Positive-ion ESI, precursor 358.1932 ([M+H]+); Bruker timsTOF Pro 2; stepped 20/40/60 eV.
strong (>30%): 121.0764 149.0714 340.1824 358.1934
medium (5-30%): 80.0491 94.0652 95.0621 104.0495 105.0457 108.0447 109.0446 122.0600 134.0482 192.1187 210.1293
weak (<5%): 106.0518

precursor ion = C20H25FN3O2+
neutral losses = H2O (water) to 340.1824
diagnostic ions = 109.0446 = fluorobenzyl
formula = C20H24FN3O2
smiles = C1CC(O)(Cc2ccccc2F)CCN1C(=O)C1CC1c1cnn(C)c1
